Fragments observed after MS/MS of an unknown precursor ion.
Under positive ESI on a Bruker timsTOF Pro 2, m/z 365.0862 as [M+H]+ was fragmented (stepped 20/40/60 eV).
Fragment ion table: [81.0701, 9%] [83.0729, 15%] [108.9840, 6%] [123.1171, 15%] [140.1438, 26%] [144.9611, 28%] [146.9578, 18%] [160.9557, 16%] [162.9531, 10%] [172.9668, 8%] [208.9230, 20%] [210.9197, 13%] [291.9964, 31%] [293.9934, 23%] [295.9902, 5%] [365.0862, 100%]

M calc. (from [M+H]+): 365.0862 - 1.0073 = 364.0789 Da
Mass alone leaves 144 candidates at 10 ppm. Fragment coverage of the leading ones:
C9H19F2N4O5PS +2.0 ppm, 62%
C13H16Cl2F2N6 +2.1 ppm, 54%
C15H22Cl2N2O2S +2.8 ppm, 69%
The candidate C15H22Cl2N2O2S wins on explained fragment intensity; error +2.8 ppm, RDBE 5.
Observed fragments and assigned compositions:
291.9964 C11H12Cl2NO2S+, loss of C4H11N
208.9230 C6H3Cl2O2S+, loss of C9H20N2
144.9611 C6H3Cl2+, loss of C9H20N2O2S
140.1438 C9H18N+, loss of C6H5Cl2NO2S
123.1171 C9H15+, loss of C6H8Cl2N2O2S
Conclusion: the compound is CC1(C)CC(NS(=O)(=O)c2ccc(Cl)cc2Cl)CC(C)(C)N1, formula C15H22Cl2N2O2S.
